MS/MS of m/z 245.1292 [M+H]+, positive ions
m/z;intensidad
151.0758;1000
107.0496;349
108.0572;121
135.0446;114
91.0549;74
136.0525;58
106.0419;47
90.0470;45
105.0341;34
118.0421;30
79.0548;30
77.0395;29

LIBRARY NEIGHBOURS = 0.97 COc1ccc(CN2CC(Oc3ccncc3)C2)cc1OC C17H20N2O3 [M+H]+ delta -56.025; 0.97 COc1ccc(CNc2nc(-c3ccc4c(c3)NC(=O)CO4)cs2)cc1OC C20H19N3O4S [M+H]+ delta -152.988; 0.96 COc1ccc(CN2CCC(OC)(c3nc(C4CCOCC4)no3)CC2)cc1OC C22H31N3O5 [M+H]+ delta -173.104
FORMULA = C14H16N2O2
FRAGMENTS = 151.0758 C9H11O2+, 108.0572 C7H8O+, 107.0496 C7H7O+
DIAGNOSTIC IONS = 107.0496 = hydroxybenzyl; 91.0549 = benzyl/tropylium; 77.0395 = phenyl
GROUPS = methoxy, benzene ring, pyridine
SMILES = COc1ccc(CNc2cccnc2)cc1OC
NAME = N-[(3,4-dimethoxyphenyl)methyl]pyridin-3-amine
INSTRUMENT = Bruker timsTOF Pro 2
COLLISION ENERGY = 40 eV
CCS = 161.3
